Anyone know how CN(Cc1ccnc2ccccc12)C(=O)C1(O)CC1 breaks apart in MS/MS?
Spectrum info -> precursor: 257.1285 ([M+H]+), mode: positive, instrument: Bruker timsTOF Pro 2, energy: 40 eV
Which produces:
strong (>30%): 130.065 [C9H8N+] 143.074 [C10H9N+]
medium (5-30%): 142.066 [C10H8N+] 157.077 [C10H9N2+] 171.092 [C11H11N2+] 172.100 [C11H12N2+] 173.107 [C11H13N2+]
weak (<5%): 115.055 146.060 170.083 [C11H10N2+] 183.092 [C12H11N2+]
Collision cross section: 158.9
